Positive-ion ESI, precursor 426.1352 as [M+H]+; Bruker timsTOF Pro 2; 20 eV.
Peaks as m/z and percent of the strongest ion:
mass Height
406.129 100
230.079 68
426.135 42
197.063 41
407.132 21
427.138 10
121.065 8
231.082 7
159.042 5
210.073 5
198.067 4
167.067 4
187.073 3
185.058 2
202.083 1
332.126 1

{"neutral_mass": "425.1272", "precursor_ion": "C21H23F3NO3S+", "fragments": "406.129 C21H22F2NO3S+, 230.079 C11H11F3NO+, 210.073 C11H10F2NO+, 197.063 C10H13O2S+, 159.042 C8H6F3+", "neutral_losses": "FH (hydrogen fluoride) to 406.129", "formula": "C21H22F3NO3S", "rdbe": "10", "groups": "amide; benzene ring; trifluoromethyl", "name": "N-{1-[4-(ethanesulfonyl)phenyl]ethyl}-1-[4-(trifluoromethyl)phenyl]cyclopropane-1-carboxamide", "smiles": "CCS(=O)(=O)c1ccc(C(C)NC(=O)C2(c3ccc(C(F)(F)F)cc3)CC2)cc1"}
